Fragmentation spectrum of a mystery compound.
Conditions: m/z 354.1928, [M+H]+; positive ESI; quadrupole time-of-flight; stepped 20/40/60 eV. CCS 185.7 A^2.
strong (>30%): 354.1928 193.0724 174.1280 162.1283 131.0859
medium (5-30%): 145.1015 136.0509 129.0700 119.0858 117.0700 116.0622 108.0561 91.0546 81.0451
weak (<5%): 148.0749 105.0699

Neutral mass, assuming [M+H]+: 354.1928 - 1.0073 = 353.1855 Da.
34 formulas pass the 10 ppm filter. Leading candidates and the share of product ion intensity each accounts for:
C19H23N5O2 +1.0 ppm, 100%
C16H24FN5O3 -2.2 ppm, 100%
C14H24ClN9 +3.4 ppm, 100%
C16H27N5O2S -8.6 ppm, 100%
Explained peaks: C19H23N5O2 ties C14H24ClN9. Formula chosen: C19H23N5O2 (+1.0 ppm, RDBE 11).
Here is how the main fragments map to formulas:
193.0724 C8H9N4O2+, loss of C11H15N
174.1280 C12H16N+, loss of C7H8N4O2
162.1283 C11H16N+, loss of C8H8N4O2
131.0859 C10H11+, loss of C9H13N5O2
91.0546 C7H7+, loss of C12H17N5O2; benzyl/tropylium
Substructures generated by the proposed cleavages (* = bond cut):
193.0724 *Cc1nc2c(=O)n(C)c(=O)n(C)c2[nH]1
174.1280 *CN1CCCc2ccccc2CC1
162.1283 *N1CCCc2ccccc2CC1
The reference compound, Cn1c(=O)c2nc(CN3CCCc4ccccc4CC3)[nH]c2n(C)c1=O, has the formula C19H23N5O2.
